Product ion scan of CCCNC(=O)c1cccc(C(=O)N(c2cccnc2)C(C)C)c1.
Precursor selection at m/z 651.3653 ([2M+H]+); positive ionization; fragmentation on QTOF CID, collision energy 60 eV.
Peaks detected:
267.1133 100
189.1015 94
133.0287 62
225.0676 24
Ion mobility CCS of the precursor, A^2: 253.8
